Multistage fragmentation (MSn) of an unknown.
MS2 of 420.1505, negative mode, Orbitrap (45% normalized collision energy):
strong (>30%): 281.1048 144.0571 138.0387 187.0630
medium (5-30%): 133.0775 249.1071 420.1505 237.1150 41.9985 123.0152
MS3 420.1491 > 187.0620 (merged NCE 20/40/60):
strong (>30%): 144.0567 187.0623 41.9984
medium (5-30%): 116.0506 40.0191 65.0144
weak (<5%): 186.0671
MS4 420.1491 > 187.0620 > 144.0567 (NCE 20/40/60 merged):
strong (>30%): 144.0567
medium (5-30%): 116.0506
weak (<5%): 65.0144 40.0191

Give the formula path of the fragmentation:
C22H22N5O2S- -(C13H15NOS)-> C9H7N4O- -(CHNO)-> C8H6N3-
Which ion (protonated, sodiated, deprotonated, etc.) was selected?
[M-H]-
Predicted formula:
C22H23N5O2S
Assigned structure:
CSc1cccc(NC(=O)C2CCN(C(=O)c3cc(-c4ccncc4)n[nH]3)CC2)c1
Name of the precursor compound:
N-[3-(METHYLSULFANYL)PHENYL]-1-[5-(PYRIDIN-4-YL)-1H-PYRAZOLE-3-CARBONYL]PIPERIDINE-4-CARBOXAMIDE
